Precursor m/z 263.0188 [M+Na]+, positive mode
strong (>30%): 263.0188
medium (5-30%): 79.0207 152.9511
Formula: C10H9ClN2O3
Rdbe: 7
Instrument: Orbitrap ID-X
Collision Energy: merged NCE 20/30/60
